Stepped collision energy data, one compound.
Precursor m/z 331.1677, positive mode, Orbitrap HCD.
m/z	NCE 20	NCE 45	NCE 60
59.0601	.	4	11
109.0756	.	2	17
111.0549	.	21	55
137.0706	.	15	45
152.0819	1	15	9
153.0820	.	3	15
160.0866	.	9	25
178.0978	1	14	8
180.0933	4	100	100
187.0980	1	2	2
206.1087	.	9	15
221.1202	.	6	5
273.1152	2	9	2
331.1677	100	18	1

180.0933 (C9H11FN3+) becomes the base peak at high energy, while 331.1677 (C16H20FN6O+) holds that role at low energy.
Precursor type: [M+H]+. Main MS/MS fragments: 206.1087 C11H13FN3+, 180.0933 C9H11FN3+, 178.0978 C9H12N3O+, 160.0866 C9H10N3+, 152.0819 C7H10N3O+, 137.0706 C7H9N2O+, 111.0549 C5H7N2O+. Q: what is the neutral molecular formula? C16H19FN6O. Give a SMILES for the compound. Cn1cnc(N2CCN(c3ncnc(C4CC4)c3F)CC2)cc1=O.
